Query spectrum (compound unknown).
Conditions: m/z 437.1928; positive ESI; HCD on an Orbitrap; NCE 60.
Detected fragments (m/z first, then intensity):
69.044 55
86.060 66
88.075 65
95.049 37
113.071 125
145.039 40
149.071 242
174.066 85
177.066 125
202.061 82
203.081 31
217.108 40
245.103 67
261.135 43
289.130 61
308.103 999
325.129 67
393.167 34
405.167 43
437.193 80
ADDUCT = [M+H]+
FORMULA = C22H24N6O4
SMILES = COC(=O)c1ccc(Nc2nc(Nc3cccc(OC)c3)nc(N3CCOCC3)n2)cc1
